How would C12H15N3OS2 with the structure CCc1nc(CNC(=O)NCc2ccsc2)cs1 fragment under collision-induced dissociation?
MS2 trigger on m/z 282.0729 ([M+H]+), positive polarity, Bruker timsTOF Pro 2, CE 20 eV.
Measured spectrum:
mass 97.011 ab 10 id C5H5S+, mass 126.038 ab 100 id C6H8NS+, mass 143.064 ab 72 id C6H11N2S+, mass 169.043 ab 25 id C7H9N2OS+, mass 222.042 ab 2, mass 239.068 ab 2, mass 282.074 ab 3 id C12H16N3OS2+
